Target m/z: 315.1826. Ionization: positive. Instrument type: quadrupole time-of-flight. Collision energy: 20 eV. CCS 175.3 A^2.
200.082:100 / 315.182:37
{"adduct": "[M+H]+", "formula": "C17H22N4O2", "smiles": "CCc1c(C(=O)N2CC(C)OC(C)C2)cnn1-c1ccccn1"}
